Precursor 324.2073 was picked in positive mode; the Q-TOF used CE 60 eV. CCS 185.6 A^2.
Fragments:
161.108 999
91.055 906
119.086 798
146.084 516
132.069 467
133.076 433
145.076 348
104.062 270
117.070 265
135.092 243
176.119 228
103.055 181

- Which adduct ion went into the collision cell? [M+H]+
- Neutral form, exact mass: 323.1998
- formula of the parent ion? C20H26N3O+
- Which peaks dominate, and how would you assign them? 161.108 C10H13N2+, 146.084 C9H10N2+, 132.069 C8H8N2+, 119.086 C9H11+, 91.055 C7H7+
- Formula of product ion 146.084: C9H10N2+
- Which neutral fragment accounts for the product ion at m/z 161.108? C10H13NO
- Structurally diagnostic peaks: 91.055 = benzyl/tropylium
- Which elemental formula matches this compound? C20H25N3O
- Degrees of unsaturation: 10
- Identify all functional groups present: amide, benzene ring, piperidine, pyrimidine
- Structure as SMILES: CCc1ccc(CC(=O)N2CCC(c3nccc(C)n3)CC2)cc1
